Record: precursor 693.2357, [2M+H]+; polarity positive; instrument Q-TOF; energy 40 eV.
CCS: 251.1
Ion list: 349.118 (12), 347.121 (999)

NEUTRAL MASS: 346.1140
FORMULA: C15H17F3N2O4
